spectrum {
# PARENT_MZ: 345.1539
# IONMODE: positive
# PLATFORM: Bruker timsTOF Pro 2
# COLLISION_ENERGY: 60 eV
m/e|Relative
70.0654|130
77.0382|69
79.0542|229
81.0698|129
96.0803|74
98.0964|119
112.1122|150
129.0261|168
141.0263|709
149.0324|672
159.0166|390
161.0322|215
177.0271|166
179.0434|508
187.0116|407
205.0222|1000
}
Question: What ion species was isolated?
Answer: [M+H]+
Question: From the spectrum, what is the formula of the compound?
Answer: C15H19F3N4O2
Question: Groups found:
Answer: tertiary amine; urea; pyridine; piperidine; trifluoromethyl
Question: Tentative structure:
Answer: O=c1[nH]cc(C(F)(F)F)cc1NC(=O)N1CCC12CCN(C)CC2
Question: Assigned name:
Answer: 7-methyl-N-[2-oxo-5-(trifluoromethyl)-1,2-dihydropyridin-3-yl]-1,7-diazaspiro[3.5]nonane-1-carboxamide
